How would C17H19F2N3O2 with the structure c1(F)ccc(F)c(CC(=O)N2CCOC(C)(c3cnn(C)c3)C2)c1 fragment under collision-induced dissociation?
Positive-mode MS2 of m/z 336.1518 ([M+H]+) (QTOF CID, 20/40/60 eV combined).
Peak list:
72.0810 : 39; 80.0498 : 33; 82.0654 : 111; 83.0605 : 169; 100.0761 : 999; 121.0766 : 22; 127.0360 : 620; 137.0956 : 32; 139.0873 : 22; 182.1297 : 111; 254.0996 : 839; 336.1524 : 284
CCS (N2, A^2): 166.7
